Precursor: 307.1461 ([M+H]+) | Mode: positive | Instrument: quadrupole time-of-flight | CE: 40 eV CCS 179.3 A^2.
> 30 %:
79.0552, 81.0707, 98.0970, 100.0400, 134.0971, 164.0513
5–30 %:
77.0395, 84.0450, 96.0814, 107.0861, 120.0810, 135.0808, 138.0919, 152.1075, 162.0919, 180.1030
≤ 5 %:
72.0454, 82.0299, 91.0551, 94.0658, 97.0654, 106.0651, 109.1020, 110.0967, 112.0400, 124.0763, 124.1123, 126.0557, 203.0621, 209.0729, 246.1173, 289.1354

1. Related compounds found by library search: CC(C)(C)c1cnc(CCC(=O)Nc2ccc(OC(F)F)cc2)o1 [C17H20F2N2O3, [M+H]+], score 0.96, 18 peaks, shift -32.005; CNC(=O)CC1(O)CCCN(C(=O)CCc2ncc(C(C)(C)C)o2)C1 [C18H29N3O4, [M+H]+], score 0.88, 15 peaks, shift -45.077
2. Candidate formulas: C17H23O3P (+1.1 ppm), C16H19FN2O3 (+2.8 ppm), C13H23ClF4O (+4.8 ppm), C14H16F2N6 (-5.3 ppm); 34 CHNOPSFCl formulas within 10 ppm
3. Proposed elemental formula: C16H19FN2O3
4. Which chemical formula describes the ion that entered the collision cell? C16H20FN2O3+
5. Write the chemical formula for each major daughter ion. 164.0513 C9H7FNO+, 162.0919 C10H12NO+, 98.0970 C6H12N+
6. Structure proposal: CC(C)(C)c1cnc(CCC(=O)Nc2ccc(O)cc2F)o1
